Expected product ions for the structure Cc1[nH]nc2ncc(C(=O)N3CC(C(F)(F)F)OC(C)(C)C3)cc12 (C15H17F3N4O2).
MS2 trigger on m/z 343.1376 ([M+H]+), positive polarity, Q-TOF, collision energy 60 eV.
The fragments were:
m/z 77.039 [25%] 78.035 [18%] 79.055 [8%] 80.050 [7%] 93.045 [15%] 105.047 [27%] 106.043 [5%] 106.066 [14%] 107.061 [14%] 108.056 [8%] 132.056 [100%] 134.072 [39%] 162.067 [86%] 189.078 [5%].
